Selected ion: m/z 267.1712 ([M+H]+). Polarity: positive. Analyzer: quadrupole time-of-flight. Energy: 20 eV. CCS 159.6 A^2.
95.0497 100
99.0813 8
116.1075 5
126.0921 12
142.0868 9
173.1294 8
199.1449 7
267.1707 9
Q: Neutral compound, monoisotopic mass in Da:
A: 266.1630
Q: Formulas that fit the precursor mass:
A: C12H27O4P (-2.9 ppm), C14H22N2O3 (+3.3 ppm), C11H26N2O3S (-9.4 ppm); 13 CHNOPSFCl formulas within 10 ppm
Q: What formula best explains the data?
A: C14H22N2O3
Q: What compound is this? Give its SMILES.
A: CC(c1ccco1)N(C)C(=O)NCC1CCOCC1
Q: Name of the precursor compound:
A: 3-[1-(furan-2-yl)ethyl]-3-methyl-1-[(oxan-4-yl)methyl]urea
